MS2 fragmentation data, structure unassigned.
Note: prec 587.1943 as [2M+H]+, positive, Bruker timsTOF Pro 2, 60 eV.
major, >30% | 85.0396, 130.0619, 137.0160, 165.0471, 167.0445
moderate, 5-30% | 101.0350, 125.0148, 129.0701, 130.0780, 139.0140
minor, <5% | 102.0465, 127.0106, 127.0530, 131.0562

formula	C14H16ClN3O2
smiles	O=C1NCC(C(=O)NC2(c3ccc(Cl)cc3)CCC2)N1
name	N-[1-(4-chlorophenyl)cyclobutyl]-2-oxoimidazolidine-4-carboxamide
